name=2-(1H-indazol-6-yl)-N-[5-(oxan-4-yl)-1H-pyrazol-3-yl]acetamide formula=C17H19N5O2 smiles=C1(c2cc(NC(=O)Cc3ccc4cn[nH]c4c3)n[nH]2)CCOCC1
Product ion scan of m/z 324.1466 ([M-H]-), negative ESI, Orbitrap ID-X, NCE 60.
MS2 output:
- 129.0342 11
- 129.0454 7 <C8H5N2->
- 131.0610 41 <C8H7N2->
- 136.0875 23 <C7H10N3->
- 147.0433 13 <C7H5N3O->
- 157.0402 18 <C9H5N2O->
- 162.0668 100 <C8H8N3O->
- 163.0507 11 <C8H7N2O2->
- 174.0668 21 <C9H8N3O->
- 192.0774 49 <C9H10N3O2->
